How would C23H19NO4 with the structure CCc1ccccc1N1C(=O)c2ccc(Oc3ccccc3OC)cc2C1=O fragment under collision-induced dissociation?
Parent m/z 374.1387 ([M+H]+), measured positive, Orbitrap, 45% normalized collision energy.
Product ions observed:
over 30% | 227.070,346.107
5 to 30% | 233.083
